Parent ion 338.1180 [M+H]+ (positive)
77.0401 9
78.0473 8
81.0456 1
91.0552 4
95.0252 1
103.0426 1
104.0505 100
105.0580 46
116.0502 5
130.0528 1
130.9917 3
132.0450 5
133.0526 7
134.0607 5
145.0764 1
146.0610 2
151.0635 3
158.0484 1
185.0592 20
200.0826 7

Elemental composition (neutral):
C15H19N3O4S
Give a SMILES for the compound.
CC(C)Cn1cnc(S(=O)(=O)N(C)c2ccccc2C(=O)O)c1
Instrument:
Bruker timsTOF Pro 2
Collision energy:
60 eV
Collision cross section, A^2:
176.1
